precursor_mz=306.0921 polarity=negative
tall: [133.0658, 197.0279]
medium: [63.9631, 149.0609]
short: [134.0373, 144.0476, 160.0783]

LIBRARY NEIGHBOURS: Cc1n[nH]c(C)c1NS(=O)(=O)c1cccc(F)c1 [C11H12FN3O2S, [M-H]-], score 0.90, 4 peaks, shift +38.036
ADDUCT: [M-H]-
FORMULA: C14H17N3O3S
FRAGMENTS: 197.0279 C9H9O3S-, 133.0658 C9H9O-, 63.9631 O2S-
SMILES: CCn1cc(NS(=O)(=O)c2ccc3c(c2)CC(C)O3)cn1
NAME: N-(1-ethyl-1H-pyrazol-4-yl)-2-methyl-2,3-dihydro-1-benzofuran-5-sulfonamide
INSTRUMENT: Bruker timsTOF Pro 2
COLLISION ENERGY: 60 eV
CCS: 175.1
